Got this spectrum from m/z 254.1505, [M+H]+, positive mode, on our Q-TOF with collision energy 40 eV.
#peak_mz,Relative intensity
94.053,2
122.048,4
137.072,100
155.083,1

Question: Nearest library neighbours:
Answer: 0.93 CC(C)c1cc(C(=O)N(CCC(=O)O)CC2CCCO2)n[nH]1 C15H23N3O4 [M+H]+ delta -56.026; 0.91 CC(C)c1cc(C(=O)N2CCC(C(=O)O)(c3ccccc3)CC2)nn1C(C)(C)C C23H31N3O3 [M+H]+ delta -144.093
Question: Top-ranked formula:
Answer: C12H19N3O3
Question: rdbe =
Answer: 5
Question: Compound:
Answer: 2,2-dimethyl-3-{[5-(propan-2-yl)-1H-pyrazol-3-yl]formamido}propanoic acid
Question: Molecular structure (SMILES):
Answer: CC(C)c1cc(C(=O)NCC(C)(C)C(=O)O)n[nH]1
